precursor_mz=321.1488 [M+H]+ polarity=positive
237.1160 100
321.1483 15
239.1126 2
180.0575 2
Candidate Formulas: C15H26Cl2N2O (-2.2 ppm), C13H24N2O5S (+2.9 ppm), C16H21ClN4O (+3.5 ppm); 45 CHNOPSFCl formulas within 10 ppm
Formula: C16H21ClN4O
Fragments: 237.1160 C13H18ClN2+
Smiles: Cc1nnc(CN2CCCN(c3cccc(Cl)c3C)CC2)o1
Instrument: Bruker timsTOF Pro 2
Collision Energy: 20 eV
Ccs: 172.1
